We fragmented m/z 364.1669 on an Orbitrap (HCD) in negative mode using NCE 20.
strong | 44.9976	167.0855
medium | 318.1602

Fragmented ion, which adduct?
[M+HCOO]-
Which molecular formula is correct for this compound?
C20H21N3O
Proposed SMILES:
c1ccccc1C(C(=O)NCCCn1ccnc1)c1ccccc1
